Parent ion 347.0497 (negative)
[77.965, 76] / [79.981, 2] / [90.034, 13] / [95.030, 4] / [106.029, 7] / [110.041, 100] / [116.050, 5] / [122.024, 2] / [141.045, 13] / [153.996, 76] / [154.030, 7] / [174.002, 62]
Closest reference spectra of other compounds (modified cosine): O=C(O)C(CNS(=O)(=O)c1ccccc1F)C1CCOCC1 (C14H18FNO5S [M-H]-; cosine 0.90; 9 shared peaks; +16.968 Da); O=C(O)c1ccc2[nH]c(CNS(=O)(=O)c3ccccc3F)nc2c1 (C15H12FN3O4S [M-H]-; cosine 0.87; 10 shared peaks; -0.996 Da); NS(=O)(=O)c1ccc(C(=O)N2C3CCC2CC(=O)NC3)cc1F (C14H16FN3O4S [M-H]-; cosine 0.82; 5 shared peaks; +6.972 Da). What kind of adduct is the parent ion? [M-H]-. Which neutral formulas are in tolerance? C9H15F6O5P (+2.4 ppm), C16H13FN2O4S (-3.0 ppm), C12H6F6N6 (+3.3 ppm), C21H13ClO3 (+4.8 ppm); 65 CHNOPSFCl formulas within 5 ppm. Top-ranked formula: C16H13FN2O4S. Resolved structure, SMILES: O=C(O)c1ccc(S(=O)(=O)NCc2cc3ccccc3[nH]2)c(F)c1. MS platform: Orbitrap ID-X. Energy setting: NCE 60%.
